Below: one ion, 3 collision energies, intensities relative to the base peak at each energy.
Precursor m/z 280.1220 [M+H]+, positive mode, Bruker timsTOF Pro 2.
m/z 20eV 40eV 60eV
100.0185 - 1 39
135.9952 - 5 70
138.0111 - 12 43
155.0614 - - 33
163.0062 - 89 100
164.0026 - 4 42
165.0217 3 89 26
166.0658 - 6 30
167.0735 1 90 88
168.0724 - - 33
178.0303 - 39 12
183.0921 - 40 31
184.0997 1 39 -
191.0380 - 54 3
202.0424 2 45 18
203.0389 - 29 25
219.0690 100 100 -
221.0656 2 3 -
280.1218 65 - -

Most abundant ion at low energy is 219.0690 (C12H12ClN2+); at high energy it is 163.0062 (C8H4ClN2+).
MolecularFormula:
C14H18ClN3O
Can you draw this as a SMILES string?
N#Cc1cc(Cl)ccc1N1CCC(NCCO)CC1
